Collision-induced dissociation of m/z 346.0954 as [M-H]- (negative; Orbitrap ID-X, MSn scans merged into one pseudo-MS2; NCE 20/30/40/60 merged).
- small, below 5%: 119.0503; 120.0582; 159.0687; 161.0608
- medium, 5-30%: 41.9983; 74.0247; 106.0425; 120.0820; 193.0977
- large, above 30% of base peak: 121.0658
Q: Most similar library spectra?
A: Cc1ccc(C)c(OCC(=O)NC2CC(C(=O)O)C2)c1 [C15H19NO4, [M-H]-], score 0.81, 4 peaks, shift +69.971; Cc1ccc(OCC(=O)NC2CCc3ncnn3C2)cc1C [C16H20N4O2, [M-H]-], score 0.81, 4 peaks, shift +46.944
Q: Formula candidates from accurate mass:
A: C15H20ClF2N3S (-2.2 ppm), C16H18N3O4P (-2.4 ppm), C17H18ClN3O3 (-2.9 ppm), C12H20F3NO5S (+3.6 ppm), C12H15F2N5O5 (-4.2 ppm); 40 CHNOPSFCl formulas within 5 ppm
Q: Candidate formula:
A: C17H18ClN3O3
Q: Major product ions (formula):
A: 193.0977 C10H13N2O2-; 121.0658 C8H9O-; 41.9983 CNO-
Q: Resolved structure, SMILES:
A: Cc1cccc(OCC(=O)NNC(=O)Nc2cccc(Cl)c2)c1C
Q: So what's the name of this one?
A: N-(3-chlorophenyl)-2-[(2,3-dimethylphenoxy)acetyl]hydrazinecarboxamide
